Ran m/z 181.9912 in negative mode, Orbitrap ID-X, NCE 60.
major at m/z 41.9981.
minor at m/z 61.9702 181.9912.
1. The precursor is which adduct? [M-H]-
2. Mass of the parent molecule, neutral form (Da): 182.9990
3. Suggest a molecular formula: C7H5NO3S
4. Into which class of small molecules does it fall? Organoheterocyclic compounds / Benzothiazoles
5. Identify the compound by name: saccharin
6. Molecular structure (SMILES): O=S1(=O)NC(=O)c2ccccc21
